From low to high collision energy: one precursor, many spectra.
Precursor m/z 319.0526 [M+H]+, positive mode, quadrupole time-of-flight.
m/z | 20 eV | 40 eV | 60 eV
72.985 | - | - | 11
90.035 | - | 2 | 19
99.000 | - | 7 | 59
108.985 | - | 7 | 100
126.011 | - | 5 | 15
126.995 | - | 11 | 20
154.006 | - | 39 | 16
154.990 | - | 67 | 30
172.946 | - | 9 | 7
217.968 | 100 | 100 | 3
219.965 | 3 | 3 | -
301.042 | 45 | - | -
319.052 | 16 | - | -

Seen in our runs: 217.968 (C7H5ClNO3S+) tops the low-energy scan, 108.985 (C6H2Cl+) tops the high-energy scan.
{"fragments": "301.042 C12H14ClN2O3S+, 217.968 C7H5ClNO3S+, 154.006 C7H5ClNO+, 126.011 C6H5ClN+, 108.985 C6H2Cl+, 90.035 C6H4N+", "formula": "C12H15ClN2O4S", "smiles": "O=S(N)(=O)c1ccc(C(=O)N2CCC(C)(O)C2)cc1Cl"}
